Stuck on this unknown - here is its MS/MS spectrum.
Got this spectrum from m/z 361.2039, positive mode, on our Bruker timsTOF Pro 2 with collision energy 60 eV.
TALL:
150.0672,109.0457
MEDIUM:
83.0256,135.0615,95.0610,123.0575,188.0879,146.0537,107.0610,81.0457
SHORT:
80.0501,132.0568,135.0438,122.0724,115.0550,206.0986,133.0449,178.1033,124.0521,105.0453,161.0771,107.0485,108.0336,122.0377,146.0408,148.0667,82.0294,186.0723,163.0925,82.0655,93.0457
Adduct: [M+H]+
Formula: C19H25FN4O2
Rdbe: 9
Name: 2-[(3-fluorophenyl)methyl]-N-[3-(2-methoxyethyl)-1-methyl-1H-pyrazol-5-yl]pyrrolidine-1-carboxamide
Smiles: COCCc1cc(NC(=O)N2CCCC2Cc2cccc(F)c2)n(C)n1
